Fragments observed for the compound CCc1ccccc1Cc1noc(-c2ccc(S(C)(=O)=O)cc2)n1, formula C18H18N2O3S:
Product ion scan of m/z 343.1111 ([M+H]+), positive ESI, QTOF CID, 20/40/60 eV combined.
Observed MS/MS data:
Masse 343.111, Int. 155
Masse 185.009, Int. 64
Masse 183.012, Int. 1000
Masse 162.092, Int. 292
Masse 144.081, Int. 51
Masse 121.029, Int. 714
Masse 119.086, Int. 541
Masse 117.070, Int. 248
Masse 115.054, Int. 59
Masse 104.062, Int. 44
Masse 103.054, Int. 59
Masse 93.034, Int. 203
Masse 92.026, Int. 63
Masse 91.055, Int. 236
Masse 77.039, Int. 70
Masse 65.039, Int. 52
Collision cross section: 186.0
